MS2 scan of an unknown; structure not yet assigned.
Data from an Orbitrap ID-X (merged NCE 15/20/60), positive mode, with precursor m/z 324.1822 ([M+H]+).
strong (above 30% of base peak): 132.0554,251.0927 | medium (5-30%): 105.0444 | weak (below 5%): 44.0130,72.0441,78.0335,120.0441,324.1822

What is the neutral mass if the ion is [M+H]+? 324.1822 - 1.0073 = 323.1749 Da.
We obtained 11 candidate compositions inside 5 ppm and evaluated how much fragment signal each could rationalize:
C18H21N5O +1.0 ppm, 100%
C15H22FN5O2 -2.6 ppm, 55%
C16H26N3O2P -4.1 ppm, 55%
C18H21N5O is favoured by the fragmentation data (+1.0 ppm; RDBE 11).
Here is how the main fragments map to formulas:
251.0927 C14H11N4O+, loss of diethylamine (C4H11N)
132.0554 C7H6N3+, loss of C11H16N2O
Parts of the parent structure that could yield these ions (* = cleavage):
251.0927 *C(=O)c1ccc(NCc2cnc3ccnn3c2)cc1
132.0554 *Cc1cnc2ccnn2c1
What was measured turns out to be c1(NCc2cnc3ccnn3c2)ccc(C(=O)N(CC)CC)cc1, i.e. C18H21N5O.
